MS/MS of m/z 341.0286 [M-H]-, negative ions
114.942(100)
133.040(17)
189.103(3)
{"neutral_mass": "342.0360", "formula": "C15H16Cl2N2OS", "fragments": "189.103 C11H13N2O-; 133.040 C7H5N2O-; 114.942 C4ClS-", "groups": "amide, aniline nitrogen, benzene ring, thiophene, aryl chloride", "smiles": "CC(C)(C)Nc1ccccc1NC(=O)c1cc(Cl)sc1Cl", "name": "N-[2-(tert-butylamino)phenyl]-2,5-dichlorothiophene-3-carboxamide", "instrument": "Bruker timsTOF Pro 2", "collision_energy": "40 eV", "ccs": "175.9"}
